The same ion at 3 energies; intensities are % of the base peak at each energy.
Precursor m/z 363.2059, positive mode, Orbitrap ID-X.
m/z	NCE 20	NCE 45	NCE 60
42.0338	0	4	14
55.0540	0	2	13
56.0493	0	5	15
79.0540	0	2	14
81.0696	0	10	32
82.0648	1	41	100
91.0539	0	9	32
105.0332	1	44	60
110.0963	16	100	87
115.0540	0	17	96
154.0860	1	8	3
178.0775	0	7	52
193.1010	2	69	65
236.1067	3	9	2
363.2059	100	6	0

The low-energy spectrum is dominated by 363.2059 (C23H27N2O2+), the high-energy spectrum by 82.0648 (C5H8N+).
adduct	[M+H]+
fragments	193.1010 C15H13+, 178.0775 C14H10+, 115.0540 C9H7+, 110.0963 C7H12N+, 91.0539 C7H7+, 82.0648 C5H8N+, 81.0696 C6H9+, 79.0540 C6H7+
formula	C23H26N2O2
class	1-phenyltetrahydroisoquinolines
smiles	O=C(OC1CN2CCC1CC2)N1CCc2ccccc2C1c1ccccc1
name	Solifenacin
